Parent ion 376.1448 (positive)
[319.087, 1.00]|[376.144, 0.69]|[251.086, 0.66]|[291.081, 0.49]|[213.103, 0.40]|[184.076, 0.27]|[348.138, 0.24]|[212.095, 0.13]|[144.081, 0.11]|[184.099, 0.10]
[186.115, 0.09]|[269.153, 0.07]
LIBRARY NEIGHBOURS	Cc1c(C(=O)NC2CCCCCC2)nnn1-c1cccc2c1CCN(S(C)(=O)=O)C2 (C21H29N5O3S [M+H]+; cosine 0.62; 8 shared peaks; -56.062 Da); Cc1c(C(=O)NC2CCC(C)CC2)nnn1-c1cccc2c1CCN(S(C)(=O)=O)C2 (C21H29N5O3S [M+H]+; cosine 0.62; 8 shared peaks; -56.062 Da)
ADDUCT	[M+H]+
FORMULA	C17H21N5O3S
PRECURSOR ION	C17H22N5O3S+
FRAGMENTS	319.087 C14H15N4O3S+
RDBE	10
SMILES	c1(C)c(C(=O)NC2CC2)nnn1-c1cccc2c1CCN(S(C)(=O)=O)C2
INSTRUMENT	Bruker timsTOF Pro 2
COLLISION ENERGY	20 eV
CCS	188.2
